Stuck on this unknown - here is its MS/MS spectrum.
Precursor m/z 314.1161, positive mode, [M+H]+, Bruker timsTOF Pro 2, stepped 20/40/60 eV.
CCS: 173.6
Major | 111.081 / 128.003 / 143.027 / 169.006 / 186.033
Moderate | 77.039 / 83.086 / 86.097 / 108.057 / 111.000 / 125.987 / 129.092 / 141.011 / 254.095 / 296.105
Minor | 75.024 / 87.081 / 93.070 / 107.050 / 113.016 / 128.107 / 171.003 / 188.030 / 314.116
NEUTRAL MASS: 313.1081
PRECURSOR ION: C15H21ClNO4+
FRAGMENTS: 296.105 C15H19ClNO3+; 186.033 C8H9ClNO2+; 169.006 C8H6ClO2+; 143.027 C7H8ClO+; 141.011 C7H6ClO+; 128.003 C6H5ClO+; 125.987 C6H3ClO+; 111.081 C7H11O+
NEUTRAL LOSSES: H2O (water) to 296.105
DIAGNOSTIC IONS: 77.039 = phenyl
FORMULA: C15H20ClNO4
RDBE: 6
GROUPS: carboxylic acid, amide, methoxy, benzene ring, aryl chloride
SMILES: COc1cc(C(=O)NC(C)(CC(=O)O)C(C)C)ccc1Cl
